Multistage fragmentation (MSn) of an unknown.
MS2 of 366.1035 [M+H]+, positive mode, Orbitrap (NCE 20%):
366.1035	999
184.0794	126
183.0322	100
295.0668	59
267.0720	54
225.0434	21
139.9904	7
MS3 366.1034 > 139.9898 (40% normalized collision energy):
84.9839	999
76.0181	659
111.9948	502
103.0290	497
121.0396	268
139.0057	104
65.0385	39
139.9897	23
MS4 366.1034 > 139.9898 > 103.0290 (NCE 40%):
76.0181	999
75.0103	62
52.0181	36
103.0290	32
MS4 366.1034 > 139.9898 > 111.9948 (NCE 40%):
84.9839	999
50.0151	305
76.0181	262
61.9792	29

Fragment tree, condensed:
C17H21ClN3O2S+ -(C11H18N2OS)-> C6H3ClNO+ -(CO)-> C5H3ClN+
Q: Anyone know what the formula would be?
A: C17H20ClN3O2S
Q: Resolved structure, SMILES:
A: CC(C)(C)c1csc(C2CN(C(=O)c3ccncc3Cl)CCO2)n1
